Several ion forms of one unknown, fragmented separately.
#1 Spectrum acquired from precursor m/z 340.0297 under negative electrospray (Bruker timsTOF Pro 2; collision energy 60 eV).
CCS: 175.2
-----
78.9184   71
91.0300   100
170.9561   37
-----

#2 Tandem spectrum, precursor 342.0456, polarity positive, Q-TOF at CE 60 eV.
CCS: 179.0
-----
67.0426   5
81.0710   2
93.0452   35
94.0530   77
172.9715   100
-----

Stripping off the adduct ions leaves 341.0370 from 340.0297 as [M-H]-; 341.0383 from 342.0456 as [M+H]+.
1. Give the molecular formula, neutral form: C13H16BrN3O3
2. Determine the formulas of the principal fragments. from the [M-H]- precursor, 170.9561 C5H4BrN2-; 91.0300 C5H3N2-; 78.9184 Br-
3. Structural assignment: C(=O)(Nc1ccncc1Br)NC1CCC(C(=O)O)CC1
